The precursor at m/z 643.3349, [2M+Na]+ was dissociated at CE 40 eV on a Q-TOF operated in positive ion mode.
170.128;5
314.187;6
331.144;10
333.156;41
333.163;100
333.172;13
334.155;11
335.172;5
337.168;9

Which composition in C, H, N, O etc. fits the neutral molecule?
C16H26N2O2S
